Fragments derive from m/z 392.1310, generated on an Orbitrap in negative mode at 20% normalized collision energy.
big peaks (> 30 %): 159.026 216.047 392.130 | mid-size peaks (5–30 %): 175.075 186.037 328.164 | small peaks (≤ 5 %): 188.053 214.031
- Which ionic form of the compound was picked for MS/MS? [M-H]-
- Which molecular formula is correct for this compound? C23H23NO3S
- Proposed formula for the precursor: C23H22NO3S-
- Assign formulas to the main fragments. 188.053 C11H10NS-; 186.037 C11H8NS-; 175.075 C11H11O2-; 159.026 C10H7S-
- Inferred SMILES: COc1ccc2c(c1)CCCC2(O)CNC(=O)c1ccc(-c2ccsc2)cc1
